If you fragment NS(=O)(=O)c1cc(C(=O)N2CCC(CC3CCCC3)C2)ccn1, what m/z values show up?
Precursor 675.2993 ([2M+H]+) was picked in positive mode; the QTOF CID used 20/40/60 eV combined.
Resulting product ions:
big peaks, >30%:
338.153
mid-size peaks, 5-30%:
106.030 274.192
small peaks, <5%:
257.165
